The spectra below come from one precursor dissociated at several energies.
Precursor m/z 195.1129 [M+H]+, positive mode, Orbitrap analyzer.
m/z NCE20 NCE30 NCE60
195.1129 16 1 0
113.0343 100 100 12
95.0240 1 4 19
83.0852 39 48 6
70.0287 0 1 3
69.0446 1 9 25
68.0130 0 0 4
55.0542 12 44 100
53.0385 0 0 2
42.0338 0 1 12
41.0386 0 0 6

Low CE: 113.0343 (C4H5N2O2+) most intense. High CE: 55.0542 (C4H7+) most intense.
Formula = C10H14N2O2
Smiles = O=C(O)c1cnn(C2CCCCC2)c1
